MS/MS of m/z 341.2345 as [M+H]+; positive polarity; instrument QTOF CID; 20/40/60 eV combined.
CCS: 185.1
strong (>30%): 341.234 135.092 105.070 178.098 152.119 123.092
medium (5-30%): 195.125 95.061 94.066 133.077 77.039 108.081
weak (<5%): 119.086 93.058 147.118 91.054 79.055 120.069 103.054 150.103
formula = C20H28N4O
smiles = c1(C)ccc(C(C)(C)CNC(=O)N2CCC(c3cnn(C)c3)C2)cc1
name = 3-(1-methyl-1H-pyrazol-4-yl)-N-[2-methyl-2-(4-methylphenyl)propyl]pyrrolidine-1-carboxamide
